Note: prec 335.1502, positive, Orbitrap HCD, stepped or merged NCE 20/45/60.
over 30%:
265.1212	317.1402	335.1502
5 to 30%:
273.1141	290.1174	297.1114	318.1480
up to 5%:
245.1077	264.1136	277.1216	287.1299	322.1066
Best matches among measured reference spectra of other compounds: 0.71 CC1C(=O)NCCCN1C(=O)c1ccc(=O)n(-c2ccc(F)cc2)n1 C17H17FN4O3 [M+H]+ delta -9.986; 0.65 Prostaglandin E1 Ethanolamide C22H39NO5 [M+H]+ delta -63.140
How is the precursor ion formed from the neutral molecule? [M+H]+
Which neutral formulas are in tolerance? C19H18N4O2 (-0.2 ppm), C16H19FN4O3 (-3.6 ppm), C18H22O6 (+3.8 ppm); 28 CHNOPSFCl formulas within 5 ppm
Formula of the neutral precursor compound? C19H18N4O2
Compound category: Benzenoids > Indanes
Functional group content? alcohol, benzene ring, pyridine, pyrazole
Resolved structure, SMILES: OCCn1cc(-c2ccc3c(c2)CCC3=NO)c(-c2ccncc2)n1
